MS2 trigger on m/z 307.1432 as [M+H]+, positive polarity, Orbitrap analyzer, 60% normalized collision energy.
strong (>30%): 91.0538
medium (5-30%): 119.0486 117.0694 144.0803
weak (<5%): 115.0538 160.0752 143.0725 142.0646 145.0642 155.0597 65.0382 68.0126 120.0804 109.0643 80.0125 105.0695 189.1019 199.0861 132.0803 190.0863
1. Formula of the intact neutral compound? C19H18N2O2
2. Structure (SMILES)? C(=O)(Cc1ccccc1)NCc1cc(-c2ccc(C)cc2)on1
